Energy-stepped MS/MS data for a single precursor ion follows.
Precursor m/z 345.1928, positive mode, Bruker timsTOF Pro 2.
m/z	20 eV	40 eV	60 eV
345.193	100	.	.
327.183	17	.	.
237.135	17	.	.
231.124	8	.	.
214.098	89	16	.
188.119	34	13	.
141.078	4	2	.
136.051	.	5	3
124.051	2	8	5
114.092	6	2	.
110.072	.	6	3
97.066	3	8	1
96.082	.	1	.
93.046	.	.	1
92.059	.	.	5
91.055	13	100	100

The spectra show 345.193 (C18H25N4O3+) as the strongest signal at low energy, with 91.055 (C7H7+) taking its place at high energy.
What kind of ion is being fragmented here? [M+H]+. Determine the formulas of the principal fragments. 327.183 C18H23N4O2+; 237.135 C11H17N4O2+; 214.098 C12H12N3O+; 188.119 C11H14N3+; 91.055 C7H7+. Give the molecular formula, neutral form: C18H24N4O3. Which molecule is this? 3-(1-benzyl-3-methyl-1H-pyrazol-5-yl)-1-[(4-hydroxyoxan-4-yl)methyl]urea. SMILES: Cc1cc(NC(=O)NCC2(O)CCOCC2)n(Cc2ccccc2)n1.
